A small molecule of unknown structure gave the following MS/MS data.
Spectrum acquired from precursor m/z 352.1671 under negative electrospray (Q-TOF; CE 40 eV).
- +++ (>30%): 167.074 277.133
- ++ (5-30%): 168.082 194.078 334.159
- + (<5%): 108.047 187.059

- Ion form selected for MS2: [M-H]-
- Loss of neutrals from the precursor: H2O (water) to 334.159
- Best-fit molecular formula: C20H23N3O3
- Translate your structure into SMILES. COCC1(C(N)=O)CCCN1C(=O)c1cccc(Nc2ccccc2)c1
